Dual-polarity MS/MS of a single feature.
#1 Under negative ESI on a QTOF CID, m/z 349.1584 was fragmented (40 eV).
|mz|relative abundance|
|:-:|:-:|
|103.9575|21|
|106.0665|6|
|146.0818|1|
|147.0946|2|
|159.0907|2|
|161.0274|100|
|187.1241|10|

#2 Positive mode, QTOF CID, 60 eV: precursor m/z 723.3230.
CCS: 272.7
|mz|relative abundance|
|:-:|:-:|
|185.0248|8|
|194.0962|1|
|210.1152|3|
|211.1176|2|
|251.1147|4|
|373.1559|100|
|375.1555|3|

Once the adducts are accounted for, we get 350.1657 from 349.1584 as [M-H]-; 350.1669 from 723.3230 as [2M+Na]+.
Write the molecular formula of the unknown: C18H26N2O3S. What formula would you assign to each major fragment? from the [M-H]- precursor, 187.1241 C12H15N2-; 161.0274 C6H9O3S-; 106.0665 C7H8N-; 103.9575 C2O3S-. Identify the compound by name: 1-(4-cyclopropyl-5-methyl-1,2,3,4-tetrahydroquinoxalin-1-yl)-2-(2-methylpropanesulfonyl)ethan-1-one. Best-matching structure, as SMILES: Cc1cccc2c1N(C1CC1)CCN2C(=O)CS(=O)(=O)CC(C)C.
